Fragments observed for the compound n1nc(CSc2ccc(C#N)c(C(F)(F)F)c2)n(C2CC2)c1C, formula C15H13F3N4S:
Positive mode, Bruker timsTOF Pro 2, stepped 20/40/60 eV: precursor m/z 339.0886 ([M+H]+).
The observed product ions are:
```
78.034 [25]
81.045 [43] C4H5N2+
95.061 [41]
96.056 [118] C4H6N3+
110.072 [39] C5H8N3+
122.072 [737] C6H8N3+
136.087 [515] C7H10N3+
339.089 [999] C15H14F3N4S+
```
